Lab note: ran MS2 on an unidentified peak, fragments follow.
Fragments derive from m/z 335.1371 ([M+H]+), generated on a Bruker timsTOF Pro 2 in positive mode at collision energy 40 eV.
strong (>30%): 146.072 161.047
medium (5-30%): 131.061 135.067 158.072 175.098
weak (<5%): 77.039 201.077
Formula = C16H14N8O
Smiles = O=C(NCc1nncn1-c1ccccc1)Nc1nc2ccccn2n1
